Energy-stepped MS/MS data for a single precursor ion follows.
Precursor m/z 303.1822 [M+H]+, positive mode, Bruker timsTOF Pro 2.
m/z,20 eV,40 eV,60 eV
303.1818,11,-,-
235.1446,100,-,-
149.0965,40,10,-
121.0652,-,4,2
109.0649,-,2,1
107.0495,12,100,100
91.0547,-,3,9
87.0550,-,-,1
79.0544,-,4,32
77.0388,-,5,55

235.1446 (C13H19N2O2+) dominates at low energy and 107.0495 (C7H7O+) at high energy.
Fragments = 235.1446 C13H19N2O2+; 149.0965 C10H13O+; 107.0495 C7H7O+; 79.0544 C6H7+; 77.0388 C6H5+
Formula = C16H22N4O2
Smiles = CC(C)Oc1ccccc1CNC(=O)NCCn1ccnc1
